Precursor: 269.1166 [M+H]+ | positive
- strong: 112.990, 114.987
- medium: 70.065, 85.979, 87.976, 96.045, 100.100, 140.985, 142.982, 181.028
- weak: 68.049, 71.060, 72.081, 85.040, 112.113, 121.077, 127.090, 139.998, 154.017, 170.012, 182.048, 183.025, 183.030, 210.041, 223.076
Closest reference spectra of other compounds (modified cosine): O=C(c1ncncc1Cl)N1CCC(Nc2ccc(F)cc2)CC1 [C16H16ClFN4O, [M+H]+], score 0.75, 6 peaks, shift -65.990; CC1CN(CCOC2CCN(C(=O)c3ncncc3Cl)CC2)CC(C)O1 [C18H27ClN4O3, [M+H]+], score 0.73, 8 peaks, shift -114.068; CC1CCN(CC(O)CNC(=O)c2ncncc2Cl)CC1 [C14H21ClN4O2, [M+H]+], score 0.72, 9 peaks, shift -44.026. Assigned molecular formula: C12H17ClN4O. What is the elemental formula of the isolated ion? C12H18ClN4O+. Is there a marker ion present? 70.065 = pyrrolinium (proline/pyrrolidine immonium). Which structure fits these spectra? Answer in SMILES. C(C)CN(C(=O)c1ncncc1Cl)C1CCNC1. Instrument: Bruker timsTOF Pro 2. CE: 40 eV. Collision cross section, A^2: 160.3.
